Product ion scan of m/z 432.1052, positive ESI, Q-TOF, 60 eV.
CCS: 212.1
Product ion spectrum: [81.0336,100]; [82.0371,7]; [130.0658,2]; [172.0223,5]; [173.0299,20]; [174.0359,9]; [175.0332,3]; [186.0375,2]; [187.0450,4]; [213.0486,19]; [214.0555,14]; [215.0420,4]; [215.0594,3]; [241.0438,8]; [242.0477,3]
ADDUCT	[M+H]+
NEUTRAL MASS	431.0973
PRECURSOR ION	C20H22N3O4S2+
FRAGMENTS	241.0438 C13H9N2OS+, 213.0486 C12H9N2S+, 81.0336 C5H5O+
FORMULA	C20H21N3O4S2
RDBE	12
GROUPS	amide, aniline nitrogen, sulfonamide, benzene ring, furan, thiazole
SMILES	CCS(=O)(=O)N1CCc2cc(-c3csc(CC(=O)NCc4ccco4)n3)ccc21
NAME	2-{4-[1-(ethanesulfonyl)-2,3-dihydro-1H-indol-5-yl]-1,3-thiazol-2-yl}-N-[(furan-2-yl)methyl]acetamide
